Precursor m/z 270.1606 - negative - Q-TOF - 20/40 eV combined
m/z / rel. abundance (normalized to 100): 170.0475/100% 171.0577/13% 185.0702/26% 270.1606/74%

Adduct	[M-H]-
Formula	C16H21N3O
Fragments	185.0702 C11H9N2O-; 171.0577 C10H7N2O-; 170.0475 C10H6N2O-
Smiles	c1(N(C)CC(=O)N2CCCCC2)cccc2cc[nH]c12
